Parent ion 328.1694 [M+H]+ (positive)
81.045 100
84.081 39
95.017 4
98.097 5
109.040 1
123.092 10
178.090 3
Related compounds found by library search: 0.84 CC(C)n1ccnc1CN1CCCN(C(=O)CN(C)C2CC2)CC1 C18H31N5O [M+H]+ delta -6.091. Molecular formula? C15H25N3O3S. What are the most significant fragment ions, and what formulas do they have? 123.092 C7H11N2+; 84.081 C5H10N+; 81.045 C4H5N2+. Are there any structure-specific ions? 84.081 = tetrahydropyridinium (piperidine type). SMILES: c1cn(C(C)C)nc1CC(=O)N1CCCCC1CS(C)(=O)=O. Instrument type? Bruker timsTOF Pro 2. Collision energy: 60 eV. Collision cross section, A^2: 174.5.
